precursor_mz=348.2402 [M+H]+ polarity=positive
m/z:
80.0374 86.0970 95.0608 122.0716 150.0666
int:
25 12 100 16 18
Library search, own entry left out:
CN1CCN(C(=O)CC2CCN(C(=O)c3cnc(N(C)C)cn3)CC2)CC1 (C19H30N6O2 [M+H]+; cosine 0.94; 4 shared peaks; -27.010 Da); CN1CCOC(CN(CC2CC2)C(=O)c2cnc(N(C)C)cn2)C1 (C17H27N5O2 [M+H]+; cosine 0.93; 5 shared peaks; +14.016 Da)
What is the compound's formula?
C18H29N5O2
Which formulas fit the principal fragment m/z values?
150.0666 C7H8N3O+; 122.0716 C6H8N3+; 86.0970 C5H12N+; 80.0374 C4H4N2+
Enter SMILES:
CN(C)c1cnc(C(=O)NCC2(N3CCCCC3)CCOCC2)cn1
Instrument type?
Bruker timsTOF Pro 2
Collision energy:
60 eV
CCS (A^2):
187.3
